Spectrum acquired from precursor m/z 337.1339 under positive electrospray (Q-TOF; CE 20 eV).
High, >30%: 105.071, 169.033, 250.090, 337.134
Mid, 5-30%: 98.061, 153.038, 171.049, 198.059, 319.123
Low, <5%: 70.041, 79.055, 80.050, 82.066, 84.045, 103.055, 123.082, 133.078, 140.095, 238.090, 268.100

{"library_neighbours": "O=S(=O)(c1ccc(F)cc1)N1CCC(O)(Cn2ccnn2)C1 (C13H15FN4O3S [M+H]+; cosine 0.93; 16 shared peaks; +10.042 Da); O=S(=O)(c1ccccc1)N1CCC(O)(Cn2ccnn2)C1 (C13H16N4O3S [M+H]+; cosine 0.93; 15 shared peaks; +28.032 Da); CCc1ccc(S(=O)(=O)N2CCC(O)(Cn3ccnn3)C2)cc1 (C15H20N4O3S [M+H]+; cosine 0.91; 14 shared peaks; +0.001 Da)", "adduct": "[M+H]+", "candidate_formulas": "C15H20N4O3S (+3.0 ppm), C10H21ClN8OS (+5.6 ppm), C8H20F3N6O3P (-6.1 ppm), C10H20F4N4O2S (+6.9 ppm); 63 CHNOPSFCl formulas within 10 ppm", "formula": "C15H20N4O3S", "fragments": "250.090 C13H16NO2S+; 198.059 C9H12NO2S+; 169.033 C8H9O2S+; 105.071 C8H9+; 98.061 C5H8NO+", "rdbe": "8", "smiles": "n1ccn(CC2(O)CCN(S(=O)(=O)c3cccc(CC)c3)C2)n1", "name": "1-(3-ethylbenzenesulfonyl)-3-[(1H-1,2,3-triazol-1-yl)methyl]pyrrolidin-3-ol"}
